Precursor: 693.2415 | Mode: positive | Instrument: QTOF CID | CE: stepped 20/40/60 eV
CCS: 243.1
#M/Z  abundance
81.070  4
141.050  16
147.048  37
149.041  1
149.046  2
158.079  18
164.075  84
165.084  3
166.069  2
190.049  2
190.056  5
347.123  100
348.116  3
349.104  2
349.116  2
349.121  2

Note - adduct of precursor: [2M+H]+. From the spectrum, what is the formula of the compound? C15H20F2N2O3S. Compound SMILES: O=C(NCCc1ccc(F)c(F)c1)NCC1CCS(=O)(=O)CC1.
